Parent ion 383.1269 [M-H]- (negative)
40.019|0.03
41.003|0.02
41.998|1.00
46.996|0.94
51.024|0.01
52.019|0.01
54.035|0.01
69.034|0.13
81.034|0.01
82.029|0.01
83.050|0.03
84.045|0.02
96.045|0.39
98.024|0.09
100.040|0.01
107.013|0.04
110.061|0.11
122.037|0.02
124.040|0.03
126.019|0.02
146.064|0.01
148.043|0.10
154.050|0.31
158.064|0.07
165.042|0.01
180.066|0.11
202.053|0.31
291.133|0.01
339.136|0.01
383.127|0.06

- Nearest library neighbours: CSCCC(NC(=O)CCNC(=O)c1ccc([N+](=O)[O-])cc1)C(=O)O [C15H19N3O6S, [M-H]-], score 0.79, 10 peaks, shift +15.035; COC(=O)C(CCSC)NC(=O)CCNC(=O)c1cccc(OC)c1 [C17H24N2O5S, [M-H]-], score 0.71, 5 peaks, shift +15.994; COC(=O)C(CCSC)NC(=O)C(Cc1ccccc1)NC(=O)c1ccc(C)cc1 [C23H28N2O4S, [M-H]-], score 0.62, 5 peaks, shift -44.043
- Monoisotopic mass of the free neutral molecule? 384.1355
- Formula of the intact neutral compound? C17H24N2O6S
- Composition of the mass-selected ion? C17H23N2O6S-
- Fingerprint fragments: 41.998 = cyanate
- Rings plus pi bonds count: 7
- Inferred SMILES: COc1ccc(C(=O)NCCC(=O)NC(CCSC)C(=O)O)cc1OC
- Which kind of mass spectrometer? Orbitrap ID-X, MSn scans merged into one pseudo-MS2
- Collision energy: NCE 20/30/40/60 merged
